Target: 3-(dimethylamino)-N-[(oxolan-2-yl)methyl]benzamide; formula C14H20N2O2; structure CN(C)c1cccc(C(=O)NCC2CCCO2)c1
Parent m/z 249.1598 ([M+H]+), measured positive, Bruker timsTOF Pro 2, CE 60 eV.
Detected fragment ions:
above 30% of base peak: 77.039 91.055 104.050 105.058
5-30%: 79.055 103.055 118.066 120.081
